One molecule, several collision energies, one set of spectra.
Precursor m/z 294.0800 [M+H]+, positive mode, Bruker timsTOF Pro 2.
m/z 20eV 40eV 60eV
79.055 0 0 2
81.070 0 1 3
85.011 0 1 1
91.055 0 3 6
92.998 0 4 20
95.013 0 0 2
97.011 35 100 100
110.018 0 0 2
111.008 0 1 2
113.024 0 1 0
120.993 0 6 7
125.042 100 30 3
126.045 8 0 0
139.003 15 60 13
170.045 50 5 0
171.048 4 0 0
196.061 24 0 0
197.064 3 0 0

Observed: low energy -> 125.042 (C7H9S+) base peak; high energy -> 97.011 (C5H5S+) base peak.
MolecularFormula: C14H15NO4S
Molecular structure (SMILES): CC(Cc1ccsc1)N(C)C(=O)c1cc(C(=O)O)co1
Substance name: 5-{methyl[1-(thiophen-3-yl)propan-2-yl]carbamoyl}furan-3-carboxylic acid
